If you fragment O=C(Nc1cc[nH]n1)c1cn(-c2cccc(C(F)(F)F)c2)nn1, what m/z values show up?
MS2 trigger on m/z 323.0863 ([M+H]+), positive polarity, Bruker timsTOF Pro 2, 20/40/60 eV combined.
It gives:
strong (>30%): 295.0809 202.0480 174.0528 161.0452
medium (5-30%): 323.0867 267.0859 227.0732 212.0322 186.0529 172.0373 145.0264 110.0352 84.0553 69.0444
Collision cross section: 176.8
